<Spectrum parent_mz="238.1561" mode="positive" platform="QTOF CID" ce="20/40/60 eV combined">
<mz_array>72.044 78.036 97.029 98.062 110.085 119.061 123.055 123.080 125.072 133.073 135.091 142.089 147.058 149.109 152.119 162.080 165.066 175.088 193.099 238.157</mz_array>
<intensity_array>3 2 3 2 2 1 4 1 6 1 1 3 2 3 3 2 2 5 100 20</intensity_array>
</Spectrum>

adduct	[M+H-NH3]+
formula	C12H22N4O2
fragments	193.099 C10H13N2O2+, 175.088 C10H11N2O+, 125.072 C6H9N2O+
name	{[1-(pyrrolidine-3-carbonyl)piperidin-2-yl]methyl}urea
smiles	NC(=O)NCC1CCCCN1C(=O)C1CCNC1
